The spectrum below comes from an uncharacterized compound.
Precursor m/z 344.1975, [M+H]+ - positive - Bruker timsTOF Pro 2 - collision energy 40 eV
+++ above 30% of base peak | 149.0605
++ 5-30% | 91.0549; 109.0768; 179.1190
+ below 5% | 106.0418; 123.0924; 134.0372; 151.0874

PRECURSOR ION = C19H26N3O3+
FRAGMENTS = 179.1190 C10H15N2O+, 151.0874 C8H11N2O+, 149.0605 C9H9O2+, 109.0768 C6H9N2+, 91.0549 C7H7+
FORMULA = C19H25N3O3
GROUPS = amide, methoxy, benzene ring, pyrazole
NAME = rac-N-[(2R,3S)-2-(1-ethyl-1H-pyrazol-4-yl)oxan-3-yl]-2-methoxy-4-methylbenzamide
SMILES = CCn1cc(C2OCCCC2NC(=O)c2ccc(C)cc2OC)cn1
